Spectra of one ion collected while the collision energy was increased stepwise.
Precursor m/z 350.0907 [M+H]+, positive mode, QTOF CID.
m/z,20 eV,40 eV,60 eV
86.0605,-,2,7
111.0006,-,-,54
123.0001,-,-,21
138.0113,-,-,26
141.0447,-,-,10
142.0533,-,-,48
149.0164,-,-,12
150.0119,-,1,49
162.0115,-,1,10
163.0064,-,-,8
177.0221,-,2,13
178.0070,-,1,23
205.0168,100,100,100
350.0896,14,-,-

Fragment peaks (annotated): 205.0168 C10H6ClN2O+, 177.0221 C9H6ClN2+, 142.0533 C9H6N2+, 111.0006 C6H4Cl+
Which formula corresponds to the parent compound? C16H16ClN3O4
Proposed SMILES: O=C(O)CC1CN(C(=O)c2cnn(-c3cccc(Cl)c3)c2)CCO1
